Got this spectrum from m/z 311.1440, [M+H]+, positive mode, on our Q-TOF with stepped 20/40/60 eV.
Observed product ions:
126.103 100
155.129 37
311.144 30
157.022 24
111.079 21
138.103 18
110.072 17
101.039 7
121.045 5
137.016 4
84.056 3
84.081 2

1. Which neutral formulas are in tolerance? C11H21F2N4O2P (-1.0 ppm), C15H20ClFN4 (+2.2 ppm), C11H22N2O8 (-2.9 ppm); 34 CHNOPSFCl formulas within 10 ppm
2. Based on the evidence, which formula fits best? C15H20ClFN4
3. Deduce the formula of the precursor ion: C15H21ClFN4+
4. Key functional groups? secondary amine; benzene ring; aryl fluoride; aryl chloride
5. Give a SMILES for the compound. CC(C)c1nnc(CNC(C)c2ccc(F)cc2Cl)n1C
6. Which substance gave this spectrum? [(1S)-1-(2-chloro-4-fluorophenyl)ethyl]({[4-methyl-5-(propan-2-yl)-4H-1,2,4-triazol-3-yl]methyl})amine
